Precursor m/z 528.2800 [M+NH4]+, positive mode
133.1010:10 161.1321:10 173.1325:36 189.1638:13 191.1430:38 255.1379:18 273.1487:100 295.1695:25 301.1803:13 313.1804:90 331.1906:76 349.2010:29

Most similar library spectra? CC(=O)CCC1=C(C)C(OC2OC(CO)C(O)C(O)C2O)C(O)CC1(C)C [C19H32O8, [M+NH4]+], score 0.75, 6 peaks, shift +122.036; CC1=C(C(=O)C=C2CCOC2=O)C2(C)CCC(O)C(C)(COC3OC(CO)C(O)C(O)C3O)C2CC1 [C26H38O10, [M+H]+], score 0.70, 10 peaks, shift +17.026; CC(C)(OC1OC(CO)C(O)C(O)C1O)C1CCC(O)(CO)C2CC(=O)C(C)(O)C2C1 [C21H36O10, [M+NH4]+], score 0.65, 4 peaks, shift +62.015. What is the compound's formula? C26H38O10. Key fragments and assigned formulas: 349.2010 C20H29O5+; 331.1906 C20H27O4+; 313.1804 C20H25O3+; 295.1695 C20H23O2+; 273.1487 C17H21O3+; 255.1379 C17H19O2+; 191.1430 C13H19O+; 173.1325 C13H17+. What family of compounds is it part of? Prenol lipids / Terpene glycosides. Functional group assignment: lactone, ketone, alcohol, glycoside. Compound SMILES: C=C1CCC2C(C)(CO)C(OC3OC(CO)C(O)C(O)C3O)CCC2(C)C1C(=O)CC1=CCOC1=O. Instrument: Orbitrap ID-X. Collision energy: NCE 20.
